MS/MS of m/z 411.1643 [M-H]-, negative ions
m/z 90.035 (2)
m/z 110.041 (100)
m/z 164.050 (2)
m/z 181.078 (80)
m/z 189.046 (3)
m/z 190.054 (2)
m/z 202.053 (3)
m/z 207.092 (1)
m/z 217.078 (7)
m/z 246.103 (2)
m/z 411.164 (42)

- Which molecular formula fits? C22H22F2N4O2
- Any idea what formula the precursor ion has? C22H21F2N4O2-
- Substructures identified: amide, tertiary amine, benzene ring, piperidine, aryl fluoride
- What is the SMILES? O=C(CCN1CCCC(c2nc(-c3ccc(F)cc3)no2)C1)Nc1cccc(F)c1
- Instrument: Bruker timsTOF Pro 2
- Which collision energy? 20/40/60 eV combined
- CCS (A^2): 201.7
